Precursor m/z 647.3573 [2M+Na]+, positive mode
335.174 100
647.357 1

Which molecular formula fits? C19H24N2O2. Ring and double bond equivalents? 9. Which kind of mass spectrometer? Bruker timsTOF Pro 2. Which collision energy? 20 eV. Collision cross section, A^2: 246.4.
